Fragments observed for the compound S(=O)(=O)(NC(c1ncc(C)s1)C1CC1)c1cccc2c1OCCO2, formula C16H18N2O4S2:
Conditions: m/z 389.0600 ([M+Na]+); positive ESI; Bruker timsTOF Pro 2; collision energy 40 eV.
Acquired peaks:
<peaks>
112.022 2
118.064 6
119.074 6
136.018 2
137.030 19
150.032 4
150.036 19
150.040 20
152.053 100
</peaks>
